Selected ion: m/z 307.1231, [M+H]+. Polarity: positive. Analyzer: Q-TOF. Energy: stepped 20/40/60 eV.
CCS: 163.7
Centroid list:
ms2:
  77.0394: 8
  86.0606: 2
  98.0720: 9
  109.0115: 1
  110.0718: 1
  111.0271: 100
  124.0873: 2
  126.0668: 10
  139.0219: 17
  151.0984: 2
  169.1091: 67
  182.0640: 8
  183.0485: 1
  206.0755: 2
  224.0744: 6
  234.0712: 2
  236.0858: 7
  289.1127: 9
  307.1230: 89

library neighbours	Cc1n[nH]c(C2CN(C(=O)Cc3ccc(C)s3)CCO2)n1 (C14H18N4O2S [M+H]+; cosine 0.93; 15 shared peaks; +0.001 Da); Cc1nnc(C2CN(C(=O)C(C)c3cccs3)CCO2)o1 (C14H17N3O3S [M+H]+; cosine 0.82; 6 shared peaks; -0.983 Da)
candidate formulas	C10H21ClF2N2O4 (+0.1 ppm), C14H18N4O2S (+2.5 ppm), C13H20ClF5 (-5.0 ppm), C7H18F3N6O2P (-7.4 ppm), C11H22N4O2S2 (-8.5 ppm); 41 CHNOPSFCl formulas within 10 ppm
formula	C14H18N4O2S
precursor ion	C14H19N4O2S+
smiles	c1(C2CN(C(=O)C(C)c3cccs3)CCO2)nc(C)n[nH]1
